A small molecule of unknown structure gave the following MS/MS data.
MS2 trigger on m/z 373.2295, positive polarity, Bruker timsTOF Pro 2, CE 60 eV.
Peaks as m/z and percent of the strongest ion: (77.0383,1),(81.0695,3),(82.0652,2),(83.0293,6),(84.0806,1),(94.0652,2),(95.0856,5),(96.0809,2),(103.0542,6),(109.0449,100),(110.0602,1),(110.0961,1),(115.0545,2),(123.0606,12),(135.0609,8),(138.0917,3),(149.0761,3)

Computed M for [M+H]+: 373.2295 - 1.0073 = 372.2222
45 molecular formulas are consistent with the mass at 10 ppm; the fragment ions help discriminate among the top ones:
C19H30F2N2O3 -0.6 ppm, 99%
C22H29FN2O2 +2.5 ppm, 100%
C19H33FN2O2S -6.6 ppm, 99%
C15H26F2N8O +6.6 ppm, 100%
No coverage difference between C22H29FN2O2 and C15H26F2N8O was observed; formula = C22H29FN2O2 (+2.5 ppm, RDBE 9).
Fragment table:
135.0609 C9H8F+, loss of C13H22N2O2
123.0606 C8H8F+, loss of C14H22N2O2
109.0449 C7H6F+, loss of C15H24N2O2; fluorobenzyl
103.0542 C8H7+, loss of C14H23FN2O2
95.0856 C7H11+, loss of C15H19FN2O2
81.0695 C6H9+, loss of C16H21FN2O2
Suggested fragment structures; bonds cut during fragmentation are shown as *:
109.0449 *Cc1cccc(F)c1
95.0856 *CC1(*)CCCCC1
81.0695 *C1(*)CCCCC1
What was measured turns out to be O=C1CCC(NC(=O)C2(Cc3cccc(F)c3)CCCCC2)C2(CCC2)N1, i.e. C22H29FN2O2.
